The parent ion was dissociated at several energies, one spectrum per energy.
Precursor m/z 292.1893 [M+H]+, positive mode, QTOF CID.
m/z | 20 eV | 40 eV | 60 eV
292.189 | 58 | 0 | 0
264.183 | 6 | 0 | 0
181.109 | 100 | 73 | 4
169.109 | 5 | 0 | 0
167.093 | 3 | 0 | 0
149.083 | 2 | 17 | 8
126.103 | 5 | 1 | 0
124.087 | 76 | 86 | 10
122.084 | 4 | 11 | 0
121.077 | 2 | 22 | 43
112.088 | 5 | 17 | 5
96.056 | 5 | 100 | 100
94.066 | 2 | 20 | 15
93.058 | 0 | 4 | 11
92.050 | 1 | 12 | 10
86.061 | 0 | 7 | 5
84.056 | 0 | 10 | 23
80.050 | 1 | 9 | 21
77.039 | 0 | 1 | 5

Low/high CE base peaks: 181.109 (C8H13N4O+) / 96.056 (C4H6N3+).
Formula: C13H21N7O
Smiles: C(C)n1nnc(C)c1CN1CC(OC)C(c2c[nH]nn2)C1
